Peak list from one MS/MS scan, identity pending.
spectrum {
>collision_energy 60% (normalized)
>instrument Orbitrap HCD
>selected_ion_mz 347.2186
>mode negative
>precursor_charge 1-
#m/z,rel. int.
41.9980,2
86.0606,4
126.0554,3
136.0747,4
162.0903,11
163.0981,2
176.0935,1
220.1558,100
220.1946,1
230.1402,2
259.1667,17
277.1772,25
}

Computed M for [M-H]-: 347.2186 + 1.0073 = 348.2259
5 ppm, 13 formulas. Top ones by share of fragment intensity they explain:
C12H29ClN10 -1.8 ppm, 17%
C15H27F3N6 +2.7 ppm, 78%
C17H36N2OS2 -3.0 ppm, 18%
C17H28N6O2 -4.3 ppm, 99%
C19H31F3O2 -5.0 ppm, 24%
No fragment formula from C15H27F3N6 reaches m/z 126.0554, yet C17H28N6O2 explains it as C6H8NO2-.
Consensus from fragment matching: C17H28N6O2 (-4.3 ppm error, RDBE 7).
Product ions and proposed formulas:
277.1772 C13H21N6O-, loss of C4H6O
259.1667 C13H19N6-, loss of C4H8O2
220.1558 C11H18N5-, loss of C6H9NO2
162.0903 C8H10N4-, loss of C9H17N2O2
136.0747 C6H8N4-, loss of C11H19N2O2
Structural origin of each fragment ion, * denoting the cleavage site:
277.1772 *NCC(=O)Nc1c(C)nc(N2CCN(C)CC2)nc1C
220.1558 *Nc1c(C)nc(N2CCN(C)CC2)nc1C
Assigned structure CCCC(=O)NCC(=O)Nc1c(C)nc(N2CCN(C)CC2)nc1C; molecular formula C17H28N6O2.
